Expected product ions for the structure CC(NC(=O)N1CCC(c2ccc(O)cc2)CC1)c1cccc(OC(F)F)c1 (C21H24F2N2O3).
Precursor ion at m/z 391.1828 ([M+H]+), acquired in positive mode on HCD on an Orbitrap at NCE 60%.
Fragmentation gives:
- big peaks: 56.0492 [C3H6N+] 84.0804 [C5H10N+] 103.0538 [C8H7+] 107.0487 [C7H7O+] 121.0644 [C8H9O+] 149.0229 171.0612 [C9H9F2O+]
- mid-size peaks: 55.0540 [C4H7+] 67.0539 [C5H7+] 131.0488 [C9H7O+] 161.0958 [C11H13O+] 178.1225 [C11H16NO+]
